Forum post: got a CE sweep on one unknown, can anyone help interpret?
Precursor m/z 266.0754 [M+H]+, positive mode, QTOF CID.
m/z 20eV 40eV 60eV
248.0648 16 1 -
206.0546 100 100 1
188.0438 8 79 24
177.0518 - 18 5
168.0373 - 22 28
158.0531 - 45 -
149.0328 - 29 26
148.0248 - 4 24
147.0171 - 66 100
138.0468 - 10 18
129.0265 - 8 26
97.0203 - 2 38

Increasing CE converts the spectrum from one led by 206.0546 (C7H7F3N3O+) to one led by 147.0171 (C5H2F3N2+).
Fragments: 248.0648 C9H9F3N3O2+, 206.0546 C7H7F3N3O+, 188.0438 C7H5F3N3+, 168.0373 C7H4F2N3+, 149.0328 C5H4F3N2+, 148.0248 C5H3F3N2+, 147.0171 C5H2F3N2+
Formula: C9H10F3N3O3
Name: methyl 3-hydroxy-2-{[4-(trifluoromethyl)pyrimidin-2-yl]amino}propanoate
Smiles: COC(=O)C(CO)Nc1nccc(C(F)(F)F)n1
